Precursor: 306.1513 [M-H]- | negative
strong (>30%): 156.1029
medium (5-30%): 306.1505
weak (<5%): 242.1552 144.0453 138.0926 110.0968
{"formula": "C17H22FNO3", "fragments": "156.1029 C8H14NO2-; 138.0926 C8H12NO-", "smiles": "O=C(O)CCC1CCCCN1C(=O)CCc1ccccc1F", "instrument": "Bruker timsTOF Pro 2", "collision_energy": "20/40/60 eV combined", "ccs": "184.5"}
